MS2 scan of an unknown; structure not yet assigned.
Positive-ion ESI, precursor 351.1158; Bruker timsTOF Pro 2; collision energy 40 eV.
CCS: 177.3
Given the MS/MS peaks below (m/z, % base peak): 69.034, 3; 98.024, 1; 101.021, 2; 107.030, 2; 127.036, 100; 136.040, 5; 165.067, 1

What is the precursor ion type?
[M+H]+
The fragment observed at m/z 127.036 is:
C7H5F2+
Identify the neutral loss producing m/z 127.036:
C10H12N2O4
What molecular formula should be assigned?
C17H16F2N2O4
Can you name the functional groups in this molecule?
carboxylic acid, amide, benzene ring, aryl fluoride
Elucidated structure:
O=C(O)CCN(Cc1cccc(F)c1F)C(=O)c1cc(C2CC2)on1
Identify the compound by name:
3-[1-(5-cyclopropyl-1,2-oxazol-3-yl)-N-[(2,3-difluorophenyl)methyl]formamido]propanoic acid
